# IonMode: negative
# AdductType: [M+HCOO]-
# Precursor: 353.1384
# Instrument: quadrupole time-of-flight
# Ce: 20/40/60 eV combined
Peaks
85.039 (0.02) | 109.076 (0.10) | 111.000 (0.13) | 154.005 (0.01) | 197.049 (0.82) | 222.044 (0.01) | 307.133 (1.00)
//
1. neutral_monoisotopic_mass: 308.1404
2. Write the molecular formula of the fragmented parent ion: C16H22ClN4O3-
3. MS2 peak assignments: 307.133 C15H20ClN4O-, 111.000 C6H4Cl-, 109.076 C6H9N2-
4. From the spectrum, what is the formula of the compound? C15H21ClN4O
5. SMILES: c1cc(Cl)ccc1C(=O)NCCN=C(N)NCC1CCC1
